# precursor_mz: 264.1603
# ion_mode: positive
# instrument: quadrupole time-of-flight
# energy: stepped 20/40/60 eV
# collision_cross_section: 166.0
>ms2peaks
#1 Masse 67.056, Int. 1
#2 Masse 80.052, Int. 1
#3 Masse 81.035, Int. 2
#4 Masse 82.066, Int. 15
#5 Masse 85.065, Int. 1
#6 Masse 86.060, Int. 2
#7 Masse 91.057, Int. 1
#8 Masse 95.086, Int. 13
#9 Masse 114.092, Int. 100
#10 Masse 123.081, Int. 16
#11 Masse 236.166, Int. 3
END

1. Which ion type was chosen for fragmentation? [M+H-NH3]+
2. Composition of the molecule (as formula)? C15H24N2O3
3. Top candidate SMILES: COCC1(C(N)=O)CCCN1C(=O)CC1=CCCCC1
